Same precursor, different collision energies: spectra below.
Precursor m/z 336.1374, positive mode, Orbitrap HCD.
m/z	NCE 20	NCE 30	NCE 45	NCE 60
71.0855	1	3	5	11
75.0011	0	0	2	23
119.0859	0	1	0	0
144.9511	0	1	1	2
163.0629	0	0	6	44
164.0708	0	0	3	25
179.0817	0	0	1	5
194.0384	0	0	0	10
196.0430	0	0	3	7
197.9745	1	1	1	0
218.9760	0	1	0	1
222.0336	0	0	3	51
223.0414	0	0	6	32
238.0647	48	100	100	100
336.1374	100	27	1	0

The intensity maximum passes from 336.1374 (C16H22N3O3S+) at low energy to 238.0647 (C10H12N3O2S+) at high energy.
1. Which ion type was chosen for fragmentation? [M+H]+
2. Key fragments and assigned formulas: 238.0647 C10H12N3O2S+; 222.0336 C9H8N3O2S+; 71.0855 C5H11+
3. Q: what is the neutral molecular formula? C16H21N3O3S
4. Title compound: N-[5-(3,4-dimethoxyphenyl)-1,3,4-thiadiazol-2-yl]-2-ethylbutanamide
5. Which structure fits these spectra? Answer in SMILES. CCC(CC)C(=O)Nc1nnc(-c2ccc(OC)c(OC)c2)s1
